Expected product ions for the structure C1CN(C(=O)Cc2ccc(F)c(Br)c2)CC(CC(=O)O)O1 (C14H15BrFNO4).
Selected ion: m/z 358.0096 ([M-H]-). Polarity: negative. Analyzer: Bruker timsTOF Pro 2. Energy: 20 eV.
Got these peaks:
358.011   67 <C14H14BrFNO4->; 314.020   8 <C13H14BrFNO2->; 273.988   3 <C10H10BrFNO2->; 230.946   12; 212.936   16 <C8H3BrFO->
186.956   15 <C7H5BrF->; 144.066   100 <C6H10NO3->
Collision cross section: 172.5
